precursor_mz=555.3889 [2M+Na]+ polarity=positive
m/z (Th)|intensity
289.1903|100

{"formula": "C15H26N2O2", "instrument": "Bruker timsTOF Pro 2", "collision_energy": "20/40/60 eV combined", "ccs": "242.5"}
